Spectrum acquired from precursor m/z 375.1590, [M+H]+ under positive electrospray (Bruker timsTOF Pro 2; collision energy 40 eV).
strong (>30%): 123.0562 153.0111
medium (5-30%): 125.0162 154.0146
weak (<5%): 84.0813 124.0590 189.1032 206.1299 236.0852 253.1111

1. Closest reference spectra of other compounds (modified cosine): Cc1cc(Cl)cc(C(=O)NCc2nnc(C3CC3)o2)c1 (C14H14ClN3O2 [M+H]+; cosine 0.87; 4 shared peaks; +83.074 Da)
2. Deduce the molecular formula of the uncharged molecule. C19H23ClN4O2
3. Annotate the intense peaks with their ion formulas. 253.1111 C13H18ClN2O+; 153.0111 C8H6ClO+; 125.0162 C7H6Cl+; 123.0562 C6H7N2O+; 84.0813 C5H10N+
4. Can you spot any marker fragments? 125.0162 = chlorobenzyl
5. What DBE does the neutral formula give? 10
6. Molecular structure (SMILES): CCc1cc(C(=O)N2CC(NC(=O)c3c(C)cccc3Cl)CC2C)[nH]n1
